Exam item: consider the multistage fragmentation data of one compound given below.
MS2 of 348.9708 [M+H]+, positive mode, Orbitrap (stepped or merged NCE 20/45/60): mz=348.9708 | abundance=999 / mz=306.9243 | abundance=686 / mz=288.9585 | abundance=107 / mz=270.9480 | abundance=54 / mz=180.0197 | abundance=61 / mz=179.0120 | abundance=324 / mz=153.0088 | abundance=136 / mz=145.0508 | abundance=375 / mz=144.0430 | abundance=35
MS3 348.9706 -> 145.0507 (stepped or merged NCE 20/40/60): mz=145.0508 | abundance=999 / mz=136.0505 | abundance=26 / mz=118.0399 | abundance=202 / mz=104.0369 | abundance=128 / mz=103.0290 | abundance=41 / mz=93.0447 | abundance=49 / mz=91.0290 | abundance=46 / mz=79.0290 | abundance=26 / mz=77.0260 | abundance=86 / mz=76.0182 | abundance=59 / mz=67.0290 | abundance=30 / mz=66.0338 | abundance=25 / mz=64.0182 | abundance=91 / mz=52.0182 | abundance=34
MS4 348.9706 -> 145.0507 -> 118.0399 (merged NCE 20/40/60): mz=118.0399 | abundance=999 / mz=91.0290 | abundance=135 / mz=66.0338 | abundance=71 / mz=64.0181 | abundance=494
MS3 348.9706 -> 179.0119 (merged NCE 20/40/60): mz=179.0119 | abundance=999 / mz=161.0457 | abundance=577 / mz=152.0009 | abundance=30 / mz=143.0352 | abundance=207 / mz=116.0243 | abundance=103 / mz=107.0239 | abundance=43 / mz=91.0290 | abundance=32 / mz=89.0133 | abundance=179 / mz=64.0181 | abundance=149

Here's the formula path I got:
C10H11ClIN4+ -(C3H6ClI)-> C7H5N4+ -(CHN)-> C6H4N3+
C10H11ClIN4+ -(C3H7I)-> C7H4ClN4+
1. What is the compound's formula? C10H10ClIN4
2. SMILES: CC(C)n1cc(-c2ccnc(Cl)n2)c(I)n1
